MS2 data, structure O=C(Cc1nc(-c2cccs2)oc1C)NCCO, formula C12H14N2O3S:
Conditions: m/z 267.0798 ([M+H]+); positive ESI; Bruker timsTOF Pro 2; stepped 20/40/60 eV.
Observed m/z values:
Short (0-5%): 140.072. Medium (5-30%): 110.991 206.028 [C10H8NO2S+] 224.039 267.080 [C12H15N2O3S+]. Tall (30-100%): 110.007 178.033 [C9H8NOS+] 249.070 [C12H13N2O2S+].
CCS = 162.5
